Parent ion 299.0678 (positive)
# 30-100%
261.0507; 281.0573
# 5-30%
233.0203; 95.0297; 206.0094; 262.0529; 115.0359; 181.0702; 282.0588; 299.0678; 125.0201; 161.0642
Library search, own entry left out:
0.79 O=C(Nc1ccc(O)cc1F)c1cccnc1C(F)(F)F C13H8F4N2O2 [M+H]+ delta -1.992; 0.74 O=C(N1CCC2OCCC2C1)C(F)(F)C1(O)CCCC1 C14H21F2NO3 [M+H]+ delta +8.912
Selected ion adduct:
[M+H]+
Chemical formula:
C10H13F3N2O3S
Parent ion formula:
C10H14F3N2O3S+
Structure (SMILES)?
CC(O)CNc1ccc(S(N)(=O)=O)cc1C(F)(F)F
Instrument:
Bruker timsTOF Pro 2
Energy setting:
20/40/60 eV combined
Collision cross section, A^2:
163.4
